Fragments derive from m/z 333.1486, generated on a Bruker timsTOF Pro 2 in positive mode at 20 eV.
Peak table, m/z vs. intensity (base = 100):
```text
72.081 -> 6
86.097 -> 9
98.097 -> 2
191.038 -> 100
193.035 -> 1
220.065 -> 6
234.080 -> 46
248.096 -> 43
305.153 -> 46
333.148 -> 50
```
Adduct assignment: [M+H]+. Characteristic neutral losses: CO (carbon monoxide) to 305.153. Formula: C17H21ClN4O. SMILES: CCN1CCCN(Cc2ccn(-c3ccc(Cl)cc3)n2)CC1=O.
